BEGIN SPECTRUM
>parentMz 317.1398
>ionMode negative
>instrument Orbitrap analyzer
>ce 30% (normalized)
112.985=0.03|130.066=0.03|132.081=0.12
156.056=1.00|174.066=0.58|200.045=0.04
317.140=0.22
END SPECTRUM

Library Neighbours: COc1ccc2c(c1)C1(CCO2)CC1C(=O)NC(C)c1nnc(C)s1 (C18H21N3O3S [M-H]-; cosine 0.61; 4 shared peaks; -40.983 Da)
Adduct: [M-H]-
Neutral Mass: 318.1481
Formula: C19H18N4O
Precursor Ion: C19H17N4O-
Rdbe: 13
Name: N-[(3,4-DIMETHYLPHENYL)METHYL]-6-(PYRIMIDIN-5-YL)PYRIDINE-3-CARBOXAMIDE
Smiles: c1ncncc1-c1ccc(C(=O)NCc2ccc(C)c(C)c2)cn1
